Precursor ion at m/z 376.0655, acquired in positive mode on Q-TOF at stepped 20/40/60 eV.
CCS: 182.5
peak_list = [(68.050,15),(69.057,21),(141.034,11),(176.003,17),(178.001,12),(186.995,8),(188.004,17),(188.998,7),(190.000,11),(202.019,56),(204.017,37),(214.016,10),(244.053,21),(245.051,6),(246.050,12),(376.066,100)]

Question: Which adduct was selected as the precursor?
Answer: [M+H]+
Question: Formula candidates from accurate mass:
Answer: C15H19Cl2N3O2S (+1.9 ppm), C12H12F6N3O2P (+2.9 ppm), C13H17N3O6S2 (+6.3 ppm); 152 CHNOPSFCl formulas within 10 ppm
Question: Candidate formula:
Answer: C15H19Cl2N3O2S
Question: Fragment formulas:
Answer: 245.051 C10H14ClN2OS+, 188.004 C8H8Cl2N+, 176.003 C7H8Cl2N+, 69.057 C4H7N+, 68.050 C4H6N+
Question: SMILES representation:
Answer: N#CCCCS(=O)(=O)N1CCCN(c2ccc(Cl)c(Cl)c2)CC1
